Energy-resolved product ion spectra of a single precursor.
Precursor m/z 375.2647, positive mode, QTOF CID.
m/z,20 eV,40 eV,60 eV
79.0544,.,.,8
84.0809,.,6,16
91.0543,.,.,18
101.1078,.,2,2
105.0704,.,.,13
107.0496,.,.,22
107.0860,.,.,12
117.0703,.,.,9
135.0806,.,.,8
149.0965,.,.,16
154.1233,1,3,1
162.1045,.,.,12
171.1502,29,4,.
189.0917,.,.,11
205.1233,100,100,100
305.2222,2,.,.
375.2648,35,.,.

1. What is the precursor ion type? [M+H]+
2. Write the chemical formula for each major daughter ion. 205.1233 C13H17O2+; 189.0917 C12H13O2+; 171.1502 C9H19N2O+; 162.1045 C11H14O+; 107.0860 C8H11+; 107.0496 C7H7O+; 105.0704 C8H9+; 91.0543 C7H7+
3. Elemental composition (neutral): C22H34N2O3
4. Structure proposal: CC(C)C(=O)N1CCC(NC(=O)c2cc(C(C)C)cc(C(C)C)c2O)CC1
